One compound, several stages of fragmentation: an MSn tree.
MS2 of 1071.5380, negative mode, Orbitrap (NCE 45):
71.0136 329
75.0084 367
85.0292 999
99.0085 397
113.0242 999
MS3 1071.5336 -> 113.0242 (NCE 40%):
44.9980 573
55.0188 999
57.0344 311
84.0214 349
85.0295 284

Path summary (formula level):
C53H83O22- -(C48H78O19)-> C5H5O3-
How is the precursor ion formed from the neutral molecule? [M-H]-
Assigned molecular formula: C53H84O22
Translate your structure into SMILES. CC1OC(OC2C(O)COC(OC3C(OC4CCC5(C)C(CCC6(C)C5CC=C5C7CC(C)(C)CCC7(C(=O)OC7OC(CO)C(O)C(O)C7O)CCC56C)C4(C)C)OC(C(=O)O)C(O)C3O)C2O)C(O)C(O)C1O
